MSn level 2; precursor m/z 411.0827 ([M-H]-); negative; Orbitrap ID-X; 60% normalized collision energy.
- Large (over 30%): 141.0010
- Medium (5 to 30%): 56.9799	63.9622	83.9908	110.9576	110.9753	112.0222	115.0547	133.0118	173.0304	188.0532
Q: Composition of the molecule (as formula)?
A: C21H20N2O3S2
Q: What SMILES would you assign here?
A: C1CCc2cc(NC(=O)c3sccc3N(C)S(=O)(=O)c3ccccc3)ccc21
